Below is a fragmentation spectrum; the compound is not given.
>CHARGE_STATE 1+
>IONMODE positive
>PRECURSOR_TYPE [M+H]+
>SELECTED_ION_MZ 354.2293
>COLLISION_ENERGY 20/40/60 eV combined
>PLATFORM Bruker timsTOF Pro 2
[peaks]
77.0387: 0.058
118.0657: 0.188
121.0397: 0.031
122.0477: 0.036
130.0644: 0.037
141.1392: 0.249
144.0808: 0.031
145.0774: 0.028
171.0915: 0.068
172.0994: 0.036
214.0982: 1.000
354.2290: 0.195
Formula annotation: C20H27N5O. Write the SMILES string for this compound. Cc1nn(-c2ccccc2)c(C)c1NC(=O)N1CC2CCCN2CC1C.
